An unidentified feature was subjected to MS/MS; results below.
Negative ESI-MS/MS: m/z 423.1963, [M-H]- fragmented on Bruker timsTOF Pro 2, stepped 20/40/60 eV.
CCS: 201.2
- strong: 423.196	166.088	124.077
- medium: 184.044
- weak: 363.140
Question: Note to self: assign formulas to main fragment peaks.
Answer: 184.044 C8H10NO2S-; 166.088 C9H12NO2-; 124.077 C7H10NO-
Question: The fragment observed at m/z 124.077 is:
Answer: C7H10NO-
Question: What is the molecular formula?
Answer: C21H32N2O5S
Question: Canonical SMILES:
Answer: Cc1ccc(C)c(S(=O)(=O)NCCC(=O)N2CCCC(CC(=O)OC(C)C)C2)c1
Question: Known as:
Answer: propan-2-yl 2-{1-[3-(2,5-dimethylbenzenesulfonamido)propanoyl]piperidin-3-yl}acetate
